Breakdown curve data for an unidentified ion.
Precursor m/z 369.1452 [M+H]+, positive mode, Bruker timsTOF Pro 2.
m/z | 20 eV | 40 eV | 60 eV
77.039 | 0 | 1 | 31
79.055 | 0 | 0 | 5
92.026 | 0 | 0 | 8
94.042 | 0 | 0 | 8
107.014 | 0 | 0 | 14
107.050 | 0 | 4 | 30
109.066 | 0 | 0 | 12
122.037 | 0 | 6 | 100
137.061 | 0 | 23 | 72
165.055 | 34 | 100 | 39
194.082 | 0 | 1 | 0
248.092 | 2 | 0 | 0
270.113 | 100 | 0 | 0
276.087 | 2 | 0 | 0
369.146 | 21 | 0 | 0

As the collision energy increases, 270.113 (C16H16NO3+) gives way to 122.037 (C7H6O2+) as the dominant ion.
Fragments: 270.113 C16H16NO3+; 165.055 C9H9O3+; 137.061 C8H9O2+; 122.037 C7H6O2+; 109.066 C7H9O+; 107.050 C7H7O+; 77.039 C6H5+
Formula: C20H20N2O5
Smiles: O(C)c1cc(OC)cc(C(=O)Nc2ccc(CN3C(=O)CCC3=O)cc2)c1
